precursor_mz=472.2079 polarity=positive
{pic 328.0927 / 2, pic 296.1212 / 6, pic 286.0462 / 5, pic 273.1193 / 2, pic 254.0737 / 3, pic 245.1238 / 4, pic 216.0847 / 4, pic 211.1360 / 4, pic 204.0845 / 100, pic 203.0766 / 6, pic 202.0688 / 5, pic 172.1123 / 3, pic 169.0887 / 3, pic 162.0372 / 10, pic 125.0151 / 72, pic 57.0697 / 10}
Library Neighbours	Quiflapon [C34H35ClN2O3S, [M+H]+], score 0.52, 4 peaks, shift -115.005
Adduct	[M+H]+
Formula	C27H34ClNO2S
Fragments	296.1212 C19H19ClN+, 245.1238 C15H19NS+, 211.1360 C15H17N+, 125.0151 C7H6Cl+, 57.0697 C4H9+
Smiles	c1c(C(C)C)ccc2c1c(SC(C)(C)C)c(CC(C)(C)C(=O)O)n2Cc1ccc(Cl)cc1
Instrument	Orbitrap ID-X
Collision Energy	60% (normalized)
